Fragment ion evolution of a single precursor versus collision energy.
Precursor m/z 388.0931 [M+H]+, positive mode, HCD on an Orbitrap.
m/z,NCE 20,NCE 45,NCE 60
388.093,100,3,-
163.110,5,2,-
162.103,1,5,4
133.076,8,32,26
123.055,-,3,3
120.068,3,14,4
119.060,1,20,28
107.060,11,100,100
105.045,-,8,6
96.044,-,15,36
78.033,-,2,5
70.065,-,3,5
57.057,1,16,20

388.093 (C16H17F3N3O3S+) rules the low-energy spectrum, and 107.060 (C6H7N2+) rules the high-energy one.
FORMULA: C16H16F3N3O3S
SMILES: CN(C1CN(c2ccccn2)C1)S(=O)(=O)c1ccccc1OC(F)(F)F
NAME: N-methyl-N-[1-(pyridin-2-yl)azetidin-3-yl]-2-(trifluoromethoxy)benzene-1-sulfonamide
